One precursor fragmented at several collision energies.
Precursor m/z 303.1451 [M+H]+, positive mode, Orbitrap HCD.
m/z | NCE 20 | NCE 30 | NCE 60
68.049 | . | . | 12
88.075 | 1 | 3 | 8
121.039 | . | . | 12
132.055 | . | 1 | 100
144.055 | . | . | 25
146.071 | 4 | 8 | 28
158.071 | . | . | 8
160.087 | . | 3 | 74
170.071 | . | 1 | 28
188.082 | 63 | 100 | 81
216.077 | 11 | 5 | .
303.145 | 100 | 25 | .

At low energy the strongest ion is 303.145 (C15H19N4O3+), but at high energy 132.055 (C7H6N3+) outgrows it.
Which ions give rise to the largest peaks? 216.077 C11H10N3O2+; 188.082 C10H10N3O+; 170.071 C10H8N3+; 160.087 C9H10N3+; 146.071 C8H8N3+; 144.055 C8H6N3+; 132.055 C7H6N3+; 121.039 C6H5N2O+
Give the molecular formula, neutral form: C15H18N4O3
Structure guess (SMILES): N#Cc1ccnc(N2CCOC(C(=O)N3CCOCC3)C2)c1
